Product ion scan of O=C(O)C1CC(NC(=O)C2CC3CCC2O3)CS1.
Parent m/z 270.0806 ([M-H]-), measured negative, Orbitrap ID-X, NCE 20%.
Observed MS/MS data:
# strong [>30%]
226.0900 [C11H16NO2S-],270.0797 [C12H16NO4S-]
# medium [5-30%]
58.9956 [C2H3S-],140.0711 [C7H10NO2-]
# weak [<5%]
180.1023 [C10H14NO2-],198.0587 [C9H12NO2S-]
